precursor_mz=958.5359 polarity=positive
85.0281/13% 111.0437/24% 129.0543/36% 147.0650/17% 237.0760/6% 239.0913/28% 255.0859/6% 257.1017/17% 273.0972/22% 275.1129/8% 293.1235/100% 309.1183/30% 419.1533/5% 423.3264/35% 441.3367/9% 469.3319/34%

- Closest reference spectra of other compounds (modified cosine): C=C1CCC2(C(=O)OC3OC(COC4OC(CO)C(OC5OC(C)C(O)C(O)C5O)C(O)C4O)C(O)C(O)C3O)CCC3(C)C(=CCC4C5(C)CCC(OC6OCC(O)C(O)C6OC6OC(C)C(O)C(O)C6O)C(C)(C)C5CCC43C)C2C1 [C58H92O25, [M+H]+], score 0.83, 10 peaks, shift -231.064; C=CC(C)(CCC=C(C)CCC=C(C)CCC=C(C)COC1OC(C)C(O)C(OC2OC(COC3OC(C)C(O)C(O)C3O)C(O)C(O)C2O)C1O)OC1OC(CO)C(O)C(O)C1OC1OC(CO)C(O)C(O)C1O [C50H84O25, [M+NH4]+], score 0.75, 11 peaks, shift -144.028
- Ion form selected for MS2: [M+NH4]+
- Which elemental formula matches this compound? C48H76O18
- Chemical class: Lipids and lipid-like molecules > Prenol lipids > Terpene glycosides
- Substructures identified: carboxylic acid, alcohol, glycoside
- In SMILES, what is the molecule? CC1CCC2(C(=O)O)CCC3(C(=O)O)C(=CCC4C5(C)CCC(OC6OC(CO)C(O)C(OC7OC(C)C(OC8OC(C)C(O)C(O)C8O)C(O)C7O)C6O)C(C)(C)C5CCC43C)C2C1C
- Instrument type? Orbitrap ID-X
- CE: NCE 15
